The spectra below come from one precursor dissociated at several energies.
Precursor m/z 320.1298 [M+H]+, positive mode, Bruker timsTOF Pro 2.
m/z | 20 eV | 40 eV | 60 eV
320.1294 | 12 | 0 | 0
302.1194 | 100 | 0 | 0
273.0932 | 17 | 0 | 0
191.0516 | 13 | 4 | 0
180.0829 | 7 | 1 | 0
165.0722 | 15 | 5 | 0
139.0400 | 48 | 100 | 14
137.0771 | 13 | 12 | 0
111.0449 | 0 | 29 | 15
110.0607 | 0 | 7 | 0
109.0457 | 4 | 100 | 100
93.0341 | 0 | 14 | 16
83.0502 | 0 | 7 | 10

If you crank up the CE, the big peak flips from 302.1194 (C17H17FNO3+) to 109.0457 (C7H6F+).
Fragments: 302.1194 C17H17FNO3+; 273.0932 C16H14FO3+; 165.0722 C10H10FO+; 137.0771 C9H10F+; 109.0457 C7H6F+; 83.0502 C5H7O+
Formula: C17H18FNO4
Smiles: c1(CNC(=O)C(C)Cc2cccc(F)c2)cc(C)c(C(=O)O)o1
